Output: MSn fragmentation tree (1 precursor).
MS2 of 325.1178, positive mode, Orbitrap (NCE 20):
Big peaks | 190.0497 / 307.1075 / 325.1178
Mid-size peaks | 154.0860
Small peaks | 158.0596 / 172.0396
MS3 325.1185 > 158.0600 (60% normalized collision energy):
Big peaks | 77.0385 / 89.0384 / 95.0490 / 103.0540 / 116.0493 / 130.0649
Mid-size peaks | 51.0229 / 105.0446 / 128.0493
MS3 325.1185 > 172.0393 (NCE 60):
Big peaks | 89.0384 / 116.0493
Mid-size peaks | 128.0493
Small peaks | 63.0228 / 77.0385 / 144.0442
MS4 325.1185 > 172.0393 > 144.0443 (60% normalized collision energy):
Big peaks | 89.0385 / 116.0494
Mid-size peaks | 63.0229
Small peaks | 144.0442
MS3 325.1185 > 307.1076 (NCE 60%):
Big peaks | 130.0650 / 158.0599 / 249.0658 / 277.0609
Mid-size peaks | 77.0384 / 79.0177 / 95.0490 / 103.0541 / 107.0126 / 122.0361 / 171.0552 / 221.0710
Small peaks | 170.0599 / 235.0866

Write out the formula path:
C18H17N2O4+ -(C8H11NO2)-> C10H6NO2+ -(CO)-> C9H6NO+
C18H17N2O4+ -(H2O)-> C18H15N2O3+
ADDUCT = [M+H]+
FORMULA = C18H16N2O4
SMILES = COc1ccc(NC(=O)c2c[nH]c3ccccc3c2=O)c(OC)c1
